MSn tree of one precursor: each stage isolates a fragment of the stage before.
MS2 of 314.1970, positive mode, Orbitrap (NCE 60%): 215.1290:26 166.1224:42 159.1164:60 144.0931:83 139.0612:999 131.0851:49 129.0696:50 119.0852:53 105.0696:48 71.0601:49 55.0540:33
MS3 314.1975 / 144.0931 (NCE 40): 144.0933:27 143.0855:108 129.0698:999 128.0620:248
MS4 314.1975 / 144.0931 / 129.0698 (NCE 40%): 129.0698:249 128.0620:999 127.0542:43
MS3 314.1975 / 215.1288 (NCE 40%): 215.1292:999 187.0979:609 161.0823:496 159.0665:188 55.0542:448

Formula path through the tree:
C17H24N5O+, minus C6H12N5O gives C11H12+, minus CH3 gives C10H9+
Question: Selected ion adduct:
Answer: [M+H]+
Question: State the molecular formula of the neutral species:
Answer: C17H23N5O
Question: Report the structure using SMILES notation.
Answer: Cc1ccc(C2CCN(C(=O)Nc3nc(C)n(C)n3)C2)c(C)c1
